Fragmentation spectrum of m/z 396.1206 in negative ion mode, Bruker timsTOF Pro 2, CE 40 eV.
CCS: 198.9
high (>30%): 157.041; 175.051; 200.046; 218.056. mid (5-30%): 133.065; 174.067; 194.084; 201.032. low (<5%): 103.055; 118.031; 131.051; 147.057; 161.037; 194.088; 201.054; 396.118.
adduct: [M-H]-
formula: C20H19N3O6
smiles: COc1ccc(C(CC(=O)O)NC(=O)Cn2c(=O)[nH]c3ccccc3c2=O)cc1
